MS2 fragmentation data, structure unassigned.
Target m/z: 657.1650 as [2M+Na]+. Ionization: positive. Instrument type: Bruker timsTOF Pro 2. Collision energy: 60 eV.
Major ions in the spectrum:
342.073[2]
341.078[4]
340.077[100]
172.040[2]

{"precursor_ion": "C24H38N6NaO6S4+", "formula": "C12H19N3O3S2", "groups": "sulfone; urea; thiazole", "smiles": "CCc1cnc(CNC(=O)N2CCCS(=O)(=O)CC2)s1"}
